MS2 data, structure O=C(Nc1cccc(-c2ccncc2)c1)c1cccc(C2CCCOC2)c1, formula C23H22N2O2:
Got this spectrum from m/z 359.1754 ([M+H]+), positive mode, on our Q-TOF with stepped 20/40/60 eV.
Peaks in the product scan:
MAJOR:
359.177
MODERATE:
313.134; 287.118; 197.072; 189.092; 171.082; 145.102; 143.076
